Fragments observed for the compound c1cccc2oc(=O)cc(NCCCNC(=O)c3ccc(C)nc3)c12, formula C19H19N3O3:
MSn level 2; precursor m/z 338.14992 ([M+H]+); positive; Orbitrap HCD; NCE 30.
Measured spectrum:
296.10281  1.00, 120.04410  0.89 "C7H6NO+", 177.10205  0.62 "C10H13N2O+", 338.14932  0.50 "C19H20N3O3+", 278.09232  0.22, 119.04890  0.13 "C8H7O+", 170.05948  0.10 "C11H8NO+", 249.06663  0.08, 202.08586  0.07 "C12H12NO2+", 105.06962  0.05
